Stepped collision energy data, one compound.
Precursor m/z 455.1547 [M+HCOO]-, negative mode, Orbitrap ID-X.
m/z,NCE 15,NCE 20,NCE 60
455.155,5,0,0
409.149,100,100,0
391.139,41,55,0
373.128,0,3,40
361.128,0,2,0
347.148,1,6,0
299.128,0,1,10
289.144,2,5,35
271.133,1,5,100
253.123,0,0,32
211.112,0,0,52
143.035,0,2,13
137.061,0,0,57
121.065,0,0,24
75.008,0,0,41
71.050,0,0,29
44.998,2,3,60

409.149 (C20H25O9-) rules the low-energy spectrum, and 271.133 (C17H19O3-) rules the high-energy one.
{"fragments": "409.149 C20H25O9-, 391.139 C20H23O8-, 373.128 C20H21O7-, 299.128 C18H19O4-, 289.144 C17H21O4-, 271.133 C17H19O3-, 137.061 C8H9O2-, 121.065 C8H9O-", "formula": "C20H26O9", "class": "Terpene lactones", "smiles": "CC1=CC(=O)C(O)C2(C)C1CC1OC(=O)C(O)C3(O)C4(C)OCC13C2C(O)C4O", "name": "Bruceine D", "reported_from": "Brucea javanica, Samadera indica, Brucea mollis"}
